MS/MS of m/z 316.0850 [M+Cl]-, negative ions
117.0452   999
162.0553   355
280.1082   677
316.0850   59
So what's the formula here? C16H15N3O2
Major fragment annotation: 280.1082 C16H14N3O2-; 162.0553 C9H8NO2-; 117.0452 C7H5N2-
Unsaturation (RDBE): 11
Write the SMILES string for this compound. N#Cc1ccc(NC(=O)NCC(O)c2ccccc2)cc1
Which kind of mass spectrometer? Orbitrap ID-X
CE: 15% (normalized)
